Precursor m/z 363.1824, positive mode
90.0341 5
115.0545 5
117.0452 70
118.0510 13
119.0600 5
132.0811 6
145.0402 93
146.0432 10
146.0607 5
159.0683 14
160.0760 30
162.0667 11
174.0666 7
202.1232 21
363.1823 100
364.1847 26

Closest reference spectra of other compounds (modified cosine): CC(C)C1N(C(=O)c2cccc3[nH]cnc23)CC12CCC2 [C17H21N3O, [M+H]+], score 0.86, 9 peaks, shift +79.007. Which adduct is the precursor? [M+H]+. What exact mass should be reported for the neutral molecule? 362.1743. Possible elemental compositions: C21H22N4O2 (+2.3 ppm), C13H29F2N2O5P (-8.5 ppm), C14H27N4O5P (+8.9 ppm); 66 CHNOPSFCl formulas within 10 ppm. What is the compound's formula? C21H22N4O2. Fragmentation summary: 202.1232 C13H16NO+; 174.0666 C9H8N3O+; 162.0667 C8H8N3O+; 160.0760 C10H10NO+; 146.0607 C9H8NO+; 145.0402 C8H5N2O+; 132.0811 C9H10N+; 117.0452 C7H5N2+. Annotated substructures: amide; benzene ring; pyridine; indole. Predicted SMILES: CCCOc1ccc2[nH]cc(CCNC(=O)c3cncc4[nH]ccc34)c2c1. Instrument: Bruker timsTOF Pro 2. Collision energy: stepped 20/40/60 eV. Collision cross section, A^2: 187.8.
